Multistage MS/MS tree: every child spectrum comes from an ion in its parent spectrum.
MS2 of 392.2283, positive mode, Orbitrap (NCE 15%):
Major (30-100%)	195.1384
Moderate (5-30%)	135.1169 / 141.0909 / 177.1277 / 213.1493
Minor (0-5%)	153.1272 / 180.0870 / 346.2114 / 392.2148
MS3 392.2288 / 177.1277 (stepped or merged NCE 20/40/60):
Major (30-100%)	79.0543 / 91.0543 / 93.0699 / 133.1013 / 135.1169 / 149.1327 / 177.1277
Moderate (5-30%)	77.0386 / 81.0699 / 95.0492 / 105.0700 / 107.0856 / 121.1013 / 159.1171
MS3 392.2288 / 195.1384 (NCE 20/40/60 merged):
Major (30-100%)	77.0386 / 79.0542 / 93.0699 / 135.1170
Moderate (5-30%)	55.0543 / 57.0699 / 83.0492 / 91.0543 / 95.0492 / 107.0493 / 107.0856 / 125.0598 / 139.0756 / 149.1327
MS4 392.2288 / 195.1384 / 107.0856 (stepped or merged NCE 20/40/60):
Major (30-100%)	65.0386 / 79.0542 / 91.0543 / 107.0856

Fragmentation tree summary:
C18H34NO8+, minus C6H17NO7 gives C12H17O+
C18H34NO8+, minus C6H15NO6 gives C12H19O2+, minus C4H8O2 gives C8H11+
adduct	[M+NH4]+
formula	C18H30O8
class	Fatty Acyls / Fatty acyl glycosides
np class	Fatty acids; Octadecanoids
smiles	CCC=CCC1C(CC(=O)O)CCC1OC1OC(CO)C(O)C(O)C1O
